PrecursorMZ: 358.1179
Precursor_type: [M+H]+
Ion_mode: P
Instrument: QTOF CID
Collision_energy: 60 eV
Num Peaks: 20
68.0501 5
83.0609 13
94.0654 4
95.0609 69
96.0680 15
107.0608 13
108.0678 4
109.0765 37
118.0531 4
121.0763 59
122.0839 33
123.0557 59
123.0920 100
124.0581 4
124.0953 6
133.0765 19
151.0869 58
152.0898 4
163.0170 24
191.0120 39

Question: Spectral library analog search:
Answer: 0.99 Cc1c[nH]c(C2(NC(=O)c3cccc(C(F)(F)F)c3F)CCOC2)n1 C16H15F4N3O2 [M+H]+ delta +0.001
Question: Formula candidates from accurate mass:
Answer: C16H15F4N3O2 (+1.6 ppm), C13H17ClFN7O2 (-2.8 ppm), C12H22Cl2FN5O2 (-7.9 ppm); 94 CHNOPSFCl formulas within 10 ppm
Question: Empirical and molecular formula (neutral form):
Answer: C16H15F4N3O2
Question: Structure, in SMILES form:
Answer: Cc1c[nH]c(C2(NC(=O)c3cc(C(F)(F)F)ccc3F)CCOC2)n1
Question: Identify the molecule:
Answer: 2-fluoro-N-[3-(4-methyl-1H-imidazol-2-yl)oxolan-3-yl]-5-(trifluoromethyl)benzamide
